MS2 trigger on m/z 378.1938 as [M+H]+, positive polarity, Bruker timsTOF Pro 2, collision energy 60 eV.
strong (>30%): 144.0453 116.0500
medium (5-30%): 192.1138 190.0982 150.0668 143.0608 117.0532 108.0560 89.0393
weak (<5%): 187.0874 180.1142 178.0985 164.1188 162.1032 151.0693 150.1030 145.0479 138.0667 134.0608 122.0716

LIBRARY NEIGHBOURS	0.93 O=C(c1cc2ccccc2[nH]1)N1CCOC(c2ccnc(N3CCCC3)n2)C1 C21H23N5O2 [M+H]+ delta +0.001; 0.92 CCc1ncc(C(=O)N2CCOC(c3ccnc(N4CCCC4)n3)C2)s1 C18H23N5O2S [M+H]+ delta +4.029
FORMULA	C21H23N5O2
PRECURSOR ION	C21H24N5O2+
FRAGMENTS	192.1138 C10H14N3O+; 150.0668 C7H8N3O+; 144.0453 C9H6NO+; 143.0608 C9H7N2+; 116.0500 C8H6N+
SMILES	O=C(c1cccc2cc[nH]c12)N1CCOC(c2ccnc(N3CCCC3)n2)C1
